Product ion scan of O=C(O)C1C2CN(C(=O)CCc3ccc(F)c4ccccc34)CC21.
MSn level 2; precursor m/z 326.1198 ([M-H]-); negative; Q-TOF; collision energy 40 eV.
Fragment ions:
107.050 (7%) <C7H7O-> | 136.078 (3%) | 145.046 (100%) <C10H6F-> | 151.055 (8%) <C12H7-> | 159.063 (8%) <C11H8F-> | 169.047 (8%) | 170.054 (7%) | 171.062 (77%) <C12H8F-> | 173.078 (7%) <C12H10F-> | 198.049 (49%) <C13H7FO-> | 199.057 (83%) <C13H8FO-> | 211.057 (3%) <C14H8FO-> | 235.092 (6%) | 264.120 (6%) <C18H15FN->
